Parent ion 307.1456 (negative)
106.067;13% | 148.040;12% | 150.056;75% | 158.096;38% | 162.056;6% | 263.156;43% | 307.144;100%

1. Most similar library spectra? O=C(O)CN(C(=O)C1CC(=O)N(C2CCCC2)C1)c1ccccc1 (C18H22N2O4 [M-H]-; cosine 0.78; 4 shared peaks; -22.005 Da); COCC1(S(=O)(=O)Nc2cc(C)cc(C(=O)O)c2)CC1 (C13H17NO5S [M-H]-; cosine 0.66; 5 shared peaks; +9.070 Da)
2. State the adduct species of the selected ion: [M-H]-
3. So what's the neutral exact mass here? 308.1525
4. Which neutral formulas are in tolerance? C12H20N8S (-0.9 ppm), C19H20N2O2 (+1.3 ppm), C13H26Cl2N4 (-1.9 ppm); 26 CHNOPSFCl formulas within 10 ppm
5. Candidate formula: C19H20N2O2
6. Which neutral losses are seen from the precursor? CO2 (carbon dioxide) to 263.156
7. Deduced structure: Cc1cc(C)c2cc(CNCc3ccc(C(=O)O)cc3)[nH]c2c1
8. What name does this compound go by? 4-({[(4,6-dimethyl-1H-indol-2-yl)methyl]amino}methyl)benzoic acid
9. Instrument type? Bruker timsTOF Pro 2
10. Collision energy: 20 eV
11. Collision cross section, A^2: 185.6
